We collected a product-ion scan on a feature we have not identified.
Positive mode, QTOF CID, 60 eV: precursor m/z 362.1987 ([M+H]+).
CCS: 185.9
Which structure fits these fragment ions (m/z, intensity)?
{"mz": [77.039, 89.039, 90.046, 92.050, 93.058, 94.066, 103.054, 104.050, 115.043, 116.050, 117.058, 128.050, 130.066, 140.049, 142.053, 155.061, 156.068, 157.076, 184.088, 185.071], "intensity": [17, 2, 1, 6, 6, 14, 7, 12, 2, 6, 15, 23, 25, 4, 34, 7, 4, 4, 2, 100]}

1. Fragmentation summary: 185.071 C11H9N2O+, 142.053 C9H6N2+, 130.066 C9H8N+
2. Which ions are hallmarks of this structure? 77.039 = phenyl
3. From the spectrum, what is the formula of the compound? C21H23N5O
4. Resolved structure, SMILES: Cc1cn(-c2ccccc2)nc1C(=O)N1CCN(Cc2cccnc2)CC1
5. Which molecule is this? 1-(4-methyl-1-phenyl-1H-pyrazole-3-carbonyl)-4-[(pyridin-3-yl)methyl]piperazine
